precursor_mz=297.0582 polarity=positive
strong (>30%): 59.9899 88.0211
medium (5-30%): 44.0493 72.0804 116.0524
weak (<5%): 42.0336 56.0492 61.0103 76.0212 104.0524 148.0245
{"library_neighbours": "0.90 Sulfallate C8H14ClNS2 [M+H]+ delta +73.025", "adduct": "[M+H]+", "neutral_mass": "296.0509", "formula": "C10H20N2S4", "class": "Organonitrogen compounds / Amines", "name": "disulfiram", "smiles": "CCN(CC)C(=S)SSC(=S)N(CC)CC", "instrument": "Orbitrap ID-X", "collision_energy": "NCE 60%"}
